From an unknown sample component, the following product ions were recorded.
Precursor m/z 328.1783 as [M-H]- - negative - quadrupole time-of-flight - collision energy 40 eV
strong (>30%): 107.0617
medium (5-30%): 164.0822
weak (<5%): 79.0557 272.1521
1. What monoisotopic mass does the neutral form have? 329.1852
2. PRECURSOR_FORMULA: C17H22N5O2-
3. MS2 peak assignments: 164.0822 C8H10N3O-, 107.0617 C6H7N2-
4. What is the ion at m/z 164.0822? C8H10N3O-
5. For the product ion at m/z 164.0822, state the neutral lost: C9H12N2O
6. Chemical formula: C17H23N5O2
7. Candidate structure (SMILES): CCc1nnc(CC2CCC(NC(=O)c3cc(C)nnc3C)C2)o1
8. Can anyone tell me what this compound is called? N-[(1S,3R)-3-[(5-ethyl-1,3,4-oxadiazol-2-yl)methyl]cyclopentyl]-3,6-dimethylpyridazine-4-carboxamide
